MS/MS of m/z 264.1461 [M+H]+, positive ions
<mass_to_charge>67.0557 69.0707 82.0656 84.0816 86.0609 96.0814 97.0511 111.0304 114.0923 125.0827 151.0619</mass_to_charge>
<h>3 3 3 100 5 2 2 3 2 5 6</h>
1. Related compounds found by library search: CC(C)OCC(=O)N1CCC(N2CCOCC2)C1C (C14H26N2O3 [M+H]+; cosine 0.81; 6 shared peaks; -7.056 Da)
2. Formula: C12H17N5O2
3. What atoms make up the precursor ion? C12H18N5O2+
4. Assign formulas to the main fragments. 151.0619 C6H7N4O+; 125.0827 C5H9N4+; 86.0609 C4H8NO+; 84.0816 C5H10N+; 82.0656 C5H8N+; 69.0707 C5H9+
5. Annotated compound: N-(4-cyclopropyl-4H-1,2,4-triazol-3-yl)-3-methyl-2-oxopiperidine-3-carboxamide
6. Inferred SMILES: CC1(C(=O)Nc2nncn2C2CC2)CCCNC1=O
7. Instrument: Bruker timsTOF Pro 2
8. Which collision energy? 60 eV
9. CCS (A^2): 157.2
